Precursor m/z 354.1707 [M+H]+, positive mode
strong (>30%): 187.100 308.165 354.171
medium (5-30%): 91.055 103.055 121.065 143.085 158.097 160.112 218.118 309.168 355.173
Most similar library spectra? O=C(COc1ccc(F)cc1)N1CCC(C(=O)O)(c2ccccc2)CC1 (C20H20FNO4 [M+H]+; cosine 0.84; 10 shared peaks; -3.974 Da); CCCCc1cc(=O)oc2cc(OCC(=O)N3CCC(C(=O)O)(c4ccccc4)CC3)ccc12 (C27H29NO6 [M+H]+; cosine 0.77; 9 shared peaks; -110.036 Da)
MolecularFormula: C21H23NO4
Predicted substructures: carboxylic acid; amide; benzene ring; piperidine
Tentative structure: Cc1ccc(OCC(=O)N2CCC(C(=O)O)(c3ccccc3)CC2)cc1
MS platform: Bruker timsTOF Pro 2
Which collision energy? 20/40/60 eV combined
Collision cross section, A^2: 191.2
